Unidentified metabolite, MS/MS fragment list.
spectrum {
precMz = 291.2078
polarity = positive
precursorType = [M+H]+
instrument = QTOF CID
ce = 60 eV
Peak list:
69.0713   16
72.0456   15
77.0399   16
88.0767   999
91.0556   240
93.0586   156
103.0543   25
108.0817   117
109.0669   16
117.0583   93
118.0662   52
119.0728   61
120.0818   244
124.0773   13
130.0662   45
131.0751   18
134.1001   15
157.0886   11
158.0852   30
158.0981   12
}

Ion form [M+H]+; neutral M computed as 291.2078 - 1.0073 = 290.2005.
10 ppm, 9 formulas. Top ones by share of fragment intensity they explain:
C14H27FN2O3 -0.2 ppm, 47%
C17H26N2O2 +3.8 ppm, 73%
C14H30N2O2S -7.8 ppm, 46%
C12H24F2N6 -8.7 ppm, 11%
C10H23FN8O +9.1 ppm, 57%
Best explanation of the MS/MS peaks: C17H26N2O2 (+3.8 ppm, RDBE 6).
Formulas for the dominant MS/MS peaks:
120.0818 C8H10N+, loss of C9H17NO2
108.0817 C7H10N+, loss of C10H17NO2
93.0586 C6H7N+, loss of C11H20NO2
91.0556 C7H7+, loss of C10H20N2O2
88.0767 C4H10NO+, loss of C13H17NO
Each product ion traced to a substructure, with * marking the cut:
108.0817 *Nc1ccccc1C
93.0586 *Nc1ccccc1*
91.0556 *c1ccccc1C
88.0767 *CN(*)CCOC
With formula C17H26N2O2, the structure that explains the spectrum is COCCN(CC(=O)Nc1ccccc1C)C1CCCC1.
